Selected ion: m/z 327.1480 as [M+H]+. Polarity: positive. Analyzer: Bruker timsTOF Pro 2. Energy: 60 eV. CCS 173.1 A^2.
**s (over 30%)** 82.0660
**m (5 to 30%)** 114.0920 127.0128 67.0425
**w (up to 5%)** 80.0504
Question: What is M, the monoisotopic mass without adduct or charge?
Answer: 326.1397
Question: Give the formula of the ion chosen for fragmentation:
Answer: C16H24ClN2O3+
Question: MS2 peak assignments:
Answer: 114.0920 C6H12NO+; 82.0660 C5H8N+; 67.0425 C4H5N+
Question: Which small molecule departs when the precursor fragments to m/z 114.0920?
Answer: C10H12ClNO2
Question: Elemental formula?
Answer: C16H23ClN2O3
Question: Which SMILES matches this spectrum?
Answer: COc1ccc(CCNC(=O)C2CC(OC)CN2C)c(Cl)c1
